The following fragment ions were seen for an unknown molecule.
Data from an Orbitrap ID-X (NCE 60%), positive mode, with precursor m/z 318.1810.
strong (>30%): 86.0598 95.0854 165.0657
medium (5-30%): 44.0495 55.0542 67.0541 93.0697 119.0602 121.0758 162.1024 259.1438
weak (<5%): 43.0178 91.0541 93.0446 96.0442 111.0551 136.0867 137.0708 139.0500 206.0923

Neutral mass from [M+H]+: 318.1810 - 1.0073 = 317.1737 Da.
Accurate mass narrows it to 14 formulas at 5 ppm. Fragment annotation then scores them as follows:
C17H23N3O3 -0.7 ppm, 100%
C11H24N7O2P +2.6 ppm, 99%
C10H20FN9O2 +4.2 ppm, 99%
Of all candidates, C17H23N3O3 explains the product ions best (-0.7 ppm, RDBE 8).
What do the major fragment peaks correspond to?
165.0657 C8H9N2O2+, loss of C9H15NO
121.0758 C7H9N2+, loss of C10H15NO3
119.0602 C7H7N2+, loss of C10H17NO3
95.0854 C7H11+, loss of C10H13N3O3
86.0598 C4H8NO+, loss of C13H16N2O2
67.0541 C5H7+, loss of C12H17N3O3
44.0495 C2H6N+, loss of C15H18N2O3
Substructures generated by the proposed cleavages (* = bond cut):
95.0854 *CC1(*)CCCCC1
86.0598 *CCN(*)C(C)=O
67.0541 *CCCCC*
Final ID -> CC(=O)N1CCN(c2cccc(C(=O)O)n2)CC12CCCCC2 | C17H23N3O3
